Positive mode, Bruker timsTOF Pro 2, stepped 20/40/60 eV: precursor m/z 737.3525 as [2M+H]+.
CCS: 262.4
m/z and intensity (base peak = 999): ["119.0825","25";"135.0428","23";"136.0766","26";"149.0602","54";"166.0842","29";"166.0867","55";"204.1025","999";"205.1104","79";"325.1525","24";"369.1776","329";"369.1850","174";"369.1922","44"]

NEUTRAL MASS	368.1736
FORMULA	C21H24N2O4
FRAGMENTS	204.1025 C12H14NO2+; 166.0867 C9H12NO2+; 149.0602 C9H9O2+
GROUPS	amide, lactam, benzene ring
NAME	2-ethoxy-N-[1-(2-ethyl-3-oxo-3,4-dihydro-2H-1,4-benzoxazin-7-yl)ethyl]benzamide
SMILES	CCOc1ccccc1C(=O)NC(C)c1ccc2c(c1)OC(CC)C(=O)N2
